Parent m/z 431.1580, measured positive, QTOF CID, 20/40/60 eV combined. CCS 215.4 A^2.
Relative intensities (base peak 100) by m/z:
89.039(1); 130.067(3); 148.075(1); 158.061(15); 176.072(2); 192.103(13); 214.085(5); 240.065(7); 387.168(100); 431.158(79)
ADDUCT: [M+Na]+
FORMULA: C23H24N2O5
SMILES: COc1cc2c(cc1OC)C(CC(=O)O)N(C(=O)c1cc3ccccc3n1C)CC2
